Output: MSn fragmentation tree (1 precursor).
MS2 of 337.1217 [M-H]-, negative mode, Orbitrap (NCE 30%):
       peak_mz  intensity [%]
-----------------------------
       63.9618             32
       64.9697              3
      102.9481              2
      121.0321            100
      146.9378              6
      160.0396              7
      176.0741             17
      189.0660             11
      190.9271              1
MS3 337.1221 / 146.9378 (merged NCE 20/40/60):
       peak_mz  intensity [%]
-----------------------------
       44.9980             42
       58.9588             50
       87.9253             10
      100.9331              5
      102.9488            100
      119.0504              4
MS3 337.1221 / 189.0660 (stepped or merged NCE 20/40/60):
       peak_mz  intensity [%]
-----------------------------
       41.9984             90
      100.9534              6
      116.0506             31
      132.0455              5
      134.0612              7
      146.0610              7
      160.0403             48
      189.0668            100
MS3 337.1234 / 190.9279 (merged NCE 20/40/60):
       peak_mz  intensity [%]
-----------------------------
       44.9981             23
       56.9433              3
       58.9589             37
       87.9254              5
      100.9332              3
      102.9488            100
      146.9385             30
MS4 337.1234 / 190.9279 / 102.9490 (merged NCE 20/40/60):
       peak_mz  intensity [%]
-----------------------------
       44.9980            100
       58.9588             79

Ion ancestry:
C16H21N2O4S-, minus C6H12O2S gives C10H9N2O2-
Molecular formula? C16H22N2O4S. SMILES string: CC(C)CS(=O)(=O)C1CN(C(=O)CNC(=O)c2ccccc2)C1.
